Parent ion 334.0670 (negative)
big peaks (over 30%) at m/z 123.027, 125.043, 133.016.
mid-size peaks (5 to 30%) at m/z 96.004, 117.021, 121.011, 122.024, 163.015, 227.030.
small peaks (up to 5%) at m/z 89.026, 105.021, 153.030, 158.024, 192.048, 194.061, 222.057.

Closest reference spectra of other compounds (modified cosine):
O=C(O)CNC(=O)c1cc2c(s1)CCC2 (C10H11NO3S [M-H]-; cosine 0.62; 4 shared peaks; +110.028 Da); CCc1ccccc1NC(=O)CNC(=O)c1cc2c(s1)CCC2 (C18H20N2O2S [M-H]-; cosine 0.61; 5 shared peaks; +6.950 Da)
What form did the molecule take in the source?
[M-H]-
Possible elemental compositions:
C7H16ClF2N7O2S (0.0 ppm), C15H14FN3O3S (+0.9 ppm), C7H13ClF3N7O3 (+6.6 ppm), C15H11F2N3O4 (+7.5 ppm), C19H14NO3P (+9.4 ppm); 87 CHNOPSFCl formulas within 10 ppm
Molecular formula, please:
C15H14FN3O3S
What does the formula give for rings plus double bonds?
10
Compound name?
4-cyclopentyl-N-(2-fluoro-5-nitrophenyl)-1,3-thiazole-5-carboxamide
Give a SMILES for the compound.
c1c([N+](=O)[O-])ccc(F)c1NC(=O)c1scnc1C1CCCC1
Instrument:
Bruker timsTOF Pro 2
Collision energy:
60 eV
CCS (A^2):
186.5
